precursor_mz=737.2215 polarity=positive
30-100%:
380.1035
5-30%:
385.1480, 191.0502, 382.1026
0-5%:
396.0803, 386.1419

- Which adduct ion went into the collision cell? [2M+Na]+
- Predicted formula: C18H19N3O3S
- IHD? 11
- SMILES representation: CCn1c(SCc2cc(=O)oc3c(C)c(O)ccc23)nnc1C1CC1
- Instrument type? Bruker timsTOF Pro 2
- Collision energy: 20/40/60 eV combined
- Collision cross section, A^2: 257.9
